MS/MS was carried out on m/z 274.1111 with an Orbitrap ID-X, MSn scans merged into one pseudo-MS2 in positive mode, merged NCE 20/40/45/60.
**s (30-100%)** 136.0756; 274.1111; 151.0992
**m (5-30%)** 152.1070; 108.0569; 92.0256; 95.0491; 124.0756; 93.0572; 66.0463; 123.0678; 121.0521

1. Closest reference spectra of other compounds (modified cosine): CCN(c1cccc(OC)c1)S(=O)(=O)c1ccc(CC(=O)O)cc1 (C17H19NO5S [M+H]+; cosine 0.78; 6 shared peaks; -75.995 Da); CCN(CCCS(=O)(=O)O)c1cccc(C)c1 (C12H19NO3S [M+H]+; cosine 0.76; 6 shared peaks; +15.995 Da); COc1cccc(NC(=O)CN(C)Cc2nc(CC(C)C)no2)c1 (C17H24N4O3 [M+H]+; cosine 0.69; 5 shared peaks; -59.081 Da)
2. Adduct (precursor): [M+H]+
3. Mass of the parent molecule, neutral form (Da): 273.1035
4. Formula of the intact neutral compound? C12H19NO4S
5. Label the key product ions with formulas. 152.1070 C9H14NO+, 151.0992 C9H13NO+, 136.0756 C8H10NO+, 108.0569 C7H8O+, 92.0256 C6H4O+
6. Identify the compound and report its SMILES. CCN(CCCS(=O)(=O)O)c1cccc(OC)c1
